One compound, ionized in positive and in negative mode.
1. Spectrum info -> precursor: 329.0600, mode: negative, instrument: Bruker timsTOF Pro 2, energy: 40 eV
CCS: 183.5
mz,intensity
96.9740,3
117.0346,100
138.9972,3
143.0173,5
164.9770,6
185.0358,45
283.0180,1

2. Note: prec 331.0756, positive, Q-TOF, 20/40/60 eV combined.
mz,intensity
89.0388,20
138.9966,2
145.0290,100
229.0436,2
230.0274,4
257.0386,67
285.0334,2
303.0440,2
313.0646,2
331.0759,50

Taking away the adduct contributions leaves 330.0673 from 329.0600 as [M-H]-; 330.0683 from 331.0756 as [M+H]+.
1. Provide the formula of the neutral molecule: C16H14N2O4S
2. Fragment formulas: from the [M+H]+ precursor, 257.0386 C13H9N2O2S+, 145.0290 C9H5O2+, 89.0388 C7H5+
3. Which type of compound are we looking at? Organoheterocyclic compounds > Benzofurans
4. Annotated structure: CCOC(=O)Cc1csc(NC(=O)c2cc3ccccc3o2)n1
